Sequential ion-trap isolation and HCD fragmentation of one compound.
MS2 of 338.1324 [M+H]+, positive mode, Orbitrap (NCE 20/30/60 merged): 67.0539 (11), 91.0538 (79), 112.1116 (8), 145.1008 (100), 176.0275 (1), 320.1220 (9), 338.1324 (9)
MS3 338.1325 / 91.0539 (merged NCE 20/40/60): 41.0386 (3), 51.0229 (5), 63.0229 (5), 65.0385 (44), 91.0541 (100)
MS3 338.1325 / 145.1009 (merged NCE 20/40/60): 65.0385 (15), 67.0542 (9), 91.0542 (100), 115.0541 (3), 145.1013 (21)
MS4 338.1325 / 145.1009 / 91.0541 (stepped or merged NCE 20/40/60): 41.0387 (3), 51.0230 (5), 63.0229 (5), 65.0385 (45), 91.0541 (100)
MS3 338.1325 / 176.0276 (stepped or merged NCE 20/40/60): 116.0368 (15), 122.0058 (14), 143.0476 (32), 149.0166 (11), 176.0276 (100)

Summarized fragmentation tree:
C19H20N3OS+, minus C12H13N3OS gives C7H7+
C19H20N3OS+, minus C8H7N3OS gives C11H13+, minus C4H6 gives C7H7+
C19H20N3OS+, minus C11H14O gives C8H6N3S+
What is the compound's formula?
C19H19N3OS
SMILES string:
n1snc2c(NC(=O)C3(c4ccccc4)CCCC3)c(C)ccc12
